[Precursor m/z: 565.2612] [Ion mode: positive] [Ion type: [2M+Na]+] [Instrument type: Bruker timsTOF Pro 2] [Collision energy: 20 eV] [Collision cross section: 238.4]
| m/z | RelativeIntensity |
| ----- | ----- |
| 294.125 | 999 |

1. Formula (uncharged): C12H21N3O2S
2. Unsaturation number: 4
